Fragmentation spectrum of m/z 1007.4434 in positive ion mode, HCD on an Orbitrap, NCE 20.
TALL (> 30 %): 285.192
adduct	[M+H]+
formula	C43H66N12O12S2
fragments	285.192 C13H25N4O3+
class	Amino acids, peptides, and analogues
name	oxystin
smiles	C1(C(=O)NC(CC(C)C)C(=O)NCC(N)=O)CCCN1C(=O)C1CSSCC(N)C(=O)NC(Cc2ccc(O)cc2)C(=O)NC(C(C)CC)C(=O)NC(CCC(N)=O)C(=O)NC(CC(N)=O)C(=O)N1
reported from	Oxystelma esculentum
